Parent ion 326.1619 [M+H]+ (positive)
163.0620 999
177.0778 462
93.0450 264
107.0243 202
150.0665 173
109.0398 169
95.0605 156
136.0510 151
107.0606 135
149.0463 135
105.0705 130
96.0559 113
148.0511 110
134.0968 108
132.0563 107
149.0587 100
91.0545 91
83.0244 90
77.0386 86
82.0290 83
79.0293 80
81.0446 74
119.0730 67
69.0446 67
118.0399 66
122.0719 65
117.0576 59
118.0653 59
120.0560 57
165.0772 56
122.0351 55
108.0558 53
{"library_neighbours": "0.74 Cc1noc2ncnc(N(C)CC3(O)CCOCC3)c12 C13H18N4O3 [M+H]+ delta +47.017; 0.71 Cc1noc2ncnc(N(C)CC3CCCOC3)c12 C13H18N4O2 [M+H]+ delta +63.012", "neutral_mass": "325.1539", "formula": "C17H19N5O2", "precursor_ion": "C17H20N5O2+", "fragments": "177.0778 C8H9N4O+, 163.0620 C7H7N4O+, 149.0463 C6H5N4O+, 136.0510 C6H6N3O+, 105.0705 C8H9+", "diagnostic_ions": "77.0386 = phenyl", "groups": "amide; benzene ring; pyrimidine", "smiles": "Cc1cccc(NC(=O)CN(C)c2ncnc3onc(C)c23)c1C", "instrument": "Bruker timsTOF Pro 2", "collision_energy": "60 eV", "ccs": "180.5"}
